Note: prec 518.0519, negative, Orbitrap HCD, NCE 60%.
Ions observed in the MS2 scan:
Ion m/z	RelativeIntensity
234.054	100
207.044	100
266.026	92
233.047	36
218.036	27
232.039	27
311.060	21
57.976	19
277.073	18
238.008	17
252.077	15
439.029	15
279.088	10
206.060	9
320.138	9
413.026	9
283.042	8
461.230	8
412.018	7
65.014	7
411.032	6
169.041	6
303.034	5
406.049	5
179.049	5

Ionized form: [M-H]-
What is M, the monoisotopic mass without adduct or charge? 519.0590
Formula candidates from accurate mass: C25H18ClN5O2S2 (+0.3 ppm), C15H20Cl2F5N3O7 (-1.3 ppm), C17H16F2N5O10P (-2.1 ppm), C18H16ClF2N5O9 (-2.5 ppm), C15H24ClFN5O6PS2 (+2.6 ppm); 287 CHNOPSFCl formulas within 5 ppm
From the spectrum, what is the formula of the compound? C25H18ClN5O2S2
The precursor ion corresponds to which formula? C25H17ClN5O2S2-
Any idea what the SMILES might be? c1cc(Cl)ccc1-c1nc(CSc2nc(N)c(C#N)c(-c3ccc(OCCO)cc3)c2C#N)cs1
Record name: Capadenoson
